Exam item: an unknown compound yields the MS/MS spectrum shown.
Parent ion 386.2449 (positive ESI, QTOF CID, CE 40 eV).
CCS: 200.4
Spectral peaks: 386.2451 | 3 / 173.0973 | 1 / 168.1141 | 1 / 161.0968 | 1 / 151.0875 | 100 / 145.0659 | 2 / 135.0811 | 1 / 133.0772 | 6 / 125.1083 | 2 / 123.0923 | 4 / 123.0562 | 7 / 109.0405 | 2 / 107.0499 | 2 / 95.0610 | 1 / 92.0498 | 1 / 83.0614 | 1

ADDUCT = [M+H]+
FORMULA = C22H31N3O3
SMILES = CCOc1ccc(C2(CNC(=O)c3cn(C)nc3C(C)C)CCOCC2)cc1
